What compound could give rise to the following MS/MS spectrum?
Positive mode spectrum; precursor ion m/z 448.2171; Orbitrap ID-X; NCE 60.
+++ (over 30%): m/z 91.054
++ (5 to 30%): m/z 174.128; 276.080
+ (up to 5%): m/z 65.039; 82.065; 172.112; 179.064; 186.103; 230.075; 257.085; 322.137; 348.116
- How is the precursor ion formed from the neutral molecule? [M+H]+
- State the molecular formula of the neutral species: C25H29N5OS
- SMILES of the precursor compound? O=C(NC1CCN(Cc2ccccc2)CC1)c1csc(-c2ccc(N3CCCC3)nc2)n1
- Identified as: N-(1-BENZYLPIPERIDIN-4-YL)-2-[6-(PYRROLIDIN-1-YL)PYRIDIN-3-YL]-1,3-THIAZOLE-4-CARBOXAMIDE
